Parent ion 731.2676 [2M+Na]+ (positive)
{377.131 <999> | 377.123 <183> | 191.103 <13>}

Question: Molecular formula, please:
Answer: C20H19FN2O3
Question: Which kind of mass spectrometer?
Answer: Bruker timsTOF Pro 2
Question: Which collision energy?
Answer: 20 eV
